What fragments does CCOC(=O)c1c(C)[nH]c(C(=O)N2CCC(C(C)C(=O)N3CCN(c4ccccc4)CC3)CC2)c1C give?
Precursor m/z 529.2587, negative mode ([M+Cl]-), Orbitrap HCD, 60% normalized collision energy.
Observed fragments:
|M/Z|int (%)|label|
|---:|---:|---:|
|118.0666|31|C8H8N-|
|159.0427|34||
|161.1087|45|C10H13N2-|
|163.0878|29|C9H11N2O-|
|209.0937|37|C10H13N2O3-|
|235.1091|100|C12H15N2O3-|
|331.1671|50|C18H23N2O4-|
|493.2863|59||
